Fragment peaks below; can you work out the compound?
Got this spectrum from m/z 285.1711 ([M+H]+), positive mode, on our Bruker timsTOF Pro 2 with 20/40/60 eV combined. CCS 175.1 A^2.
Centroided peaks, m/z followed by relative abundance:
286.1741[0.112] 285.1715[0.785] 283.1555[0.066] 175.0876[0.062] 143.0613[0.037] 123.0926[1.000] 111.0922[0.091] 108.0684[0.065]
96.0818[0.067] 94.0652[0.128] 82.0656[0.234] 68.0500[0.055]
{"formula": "C16H20N4O", "smiles": "Cc1nn(C)c(C)c1CNc1ccc2c(c1)CCC(=O)N2"}
